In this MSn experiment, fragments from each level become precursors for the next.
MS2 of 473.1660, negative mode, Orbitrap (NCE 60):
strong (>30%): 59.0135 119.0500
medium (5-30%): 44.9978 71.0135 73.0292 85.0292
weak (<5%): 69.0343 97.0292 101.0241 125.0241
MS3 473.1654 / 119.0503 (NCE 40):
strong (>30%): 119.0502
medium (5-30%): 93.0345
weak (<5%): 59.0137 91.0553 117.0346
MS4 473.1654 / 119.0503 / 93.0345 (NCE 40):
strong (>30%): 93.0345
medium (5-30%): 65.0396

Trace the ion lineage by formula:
C21H29O12-, minus C13H22O11 gives C8H7O-, minus C2H2 gives C6H5O-
1. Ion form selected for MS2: [M+HCOO]-
2. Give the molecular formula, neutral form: C20H28O10
3. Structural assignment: O(c1ccc(C=C)cc1)C1OC(COC2OC(C)C(O)C(O)C2O)C(O)C(O)C1O
